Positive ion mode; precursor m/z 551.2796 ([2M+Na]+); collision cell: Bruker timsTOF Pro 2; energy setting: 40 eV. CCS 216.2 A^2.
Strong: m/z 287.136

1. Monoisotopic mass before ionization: 264.1449
2. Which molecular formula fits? C12H19F3N2O
